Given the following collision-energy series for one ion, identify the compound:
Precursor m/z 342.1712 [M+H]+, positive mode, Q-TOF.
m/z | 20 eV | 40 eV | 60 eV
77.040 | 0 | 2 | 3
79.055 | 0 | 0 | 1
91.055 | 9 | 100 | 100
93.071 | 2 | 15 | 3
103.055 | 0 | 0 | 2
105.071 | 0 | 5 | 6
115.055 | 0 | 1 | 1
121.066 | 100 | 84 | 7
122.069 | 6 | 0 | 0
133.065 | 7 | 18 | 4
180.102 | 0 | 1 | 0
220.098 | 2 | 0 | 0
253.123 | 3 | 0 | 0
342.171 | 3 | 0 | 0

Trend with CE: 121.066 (C8H9O+) dominant early, 91.055 (C7H7+) dominant late.
{"fragments": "133.065 C9H9O+, 121.066 C8H9O+, 93.071 C7H9+, 91.055 C7H7+", "formula": "C20H23NO4", "smiles": "COc1ccccc1CN(CCO)C(=O)C1OCCc2ccccc21", "name": "N-(2-hydroxyethyl)-N-[(2-methoxyphenyl)methyl]-3,4-dihydro-1H-2-benzopyran-1-carboxamide"}
